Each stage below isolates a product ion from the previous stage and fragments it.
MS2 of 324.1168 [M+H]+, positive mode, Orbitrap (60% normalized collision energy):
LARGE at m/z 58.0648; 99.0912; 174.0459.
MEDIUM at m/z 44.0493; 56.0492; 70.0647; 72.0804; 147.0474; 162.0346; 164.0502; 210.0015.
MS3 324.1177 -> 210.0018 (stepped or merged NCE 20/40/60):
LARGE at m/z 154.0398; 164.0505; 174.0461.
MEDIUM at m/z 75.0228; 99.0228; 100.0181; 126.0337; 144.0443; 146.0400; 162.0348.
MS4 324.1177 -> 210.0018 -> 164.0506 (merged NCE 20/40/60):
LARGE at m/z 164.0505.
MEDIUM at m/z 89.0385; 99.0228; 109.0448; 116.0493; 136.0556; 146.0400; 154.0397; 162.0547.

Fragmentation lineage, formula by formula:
C15H19FN3O2S+ -(C6H14N2)-> C9H5FNO2S+
1. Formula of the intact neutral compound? C15H18FN3O2S
2. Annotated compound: Ripasudil
3. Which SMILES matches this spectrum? CC1CNCCCN1S(=O)(=O)c1cccc2cncc(F)c12
